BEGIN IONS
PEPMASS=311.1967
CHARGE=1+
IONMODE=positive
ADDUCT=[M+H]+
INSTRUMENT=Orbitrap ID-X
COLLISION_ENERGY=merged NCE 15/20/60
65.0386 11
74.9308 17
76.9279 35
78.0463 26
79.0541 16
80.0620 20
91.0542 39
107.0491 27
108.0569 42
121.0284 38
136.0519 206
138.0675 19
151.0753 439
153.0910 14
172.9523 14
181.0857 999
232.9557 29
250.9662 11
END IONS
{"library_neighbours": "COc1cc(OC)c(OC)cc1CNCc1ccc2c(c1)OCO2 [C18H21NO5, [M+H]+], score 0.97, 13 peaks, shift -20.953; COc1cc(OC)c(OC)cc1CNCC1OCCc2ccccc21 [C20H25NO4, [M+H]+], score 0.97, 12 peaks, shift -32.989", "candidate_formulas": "C16H26N2O4 (+0.5 ppm), C16H32ClFS (-1.0 ppm), C13H27FN2O5 (-3.1 ppm), C14H31O5P (-4.8 ppm); 11 CHNOPSFCl formulas within 5 ppm", "formula": "C16H26N2O4", "smiles": "COc1cc(OC)c(OC)cc1CNCCN1CCOCC1", "name": "2-(morpholin-4-yl)-N-(2,4,5-trimethoxybenzyl)ethanamine"}
